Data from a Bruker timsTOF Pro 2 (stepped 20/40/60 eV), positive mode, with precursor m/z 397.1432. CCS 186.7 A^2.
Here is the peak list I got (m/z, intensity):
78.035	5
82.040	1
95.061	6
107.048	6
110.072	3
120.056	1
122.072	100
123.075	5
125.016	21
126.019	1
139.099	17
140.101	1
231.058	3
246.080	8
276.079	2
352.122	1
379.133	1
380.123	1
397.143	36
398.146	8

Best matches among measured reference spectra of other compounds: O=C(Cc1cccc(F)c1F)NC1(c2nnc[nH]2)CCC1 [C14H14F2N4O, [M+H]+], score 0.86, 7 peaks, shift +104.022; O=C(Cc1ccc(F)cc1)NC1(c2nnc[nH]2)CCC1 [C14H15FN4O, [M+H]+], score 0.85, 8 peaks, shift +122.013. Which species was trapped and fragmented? [M+H]+. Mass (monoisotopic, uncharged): 396.1353. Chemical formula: C21H21ClN4O2. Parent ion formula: C21H22ClN4O2+. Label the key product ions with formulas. 139.099 C6H11N4+; 125.016 C7H6Cl+; 122.072 C6H8N3+. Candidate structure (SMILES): O=C(Cc1cccc(OCc2ccc(Cl)cc2)c1)NC1(c2nnc[nH]2)CCC1.
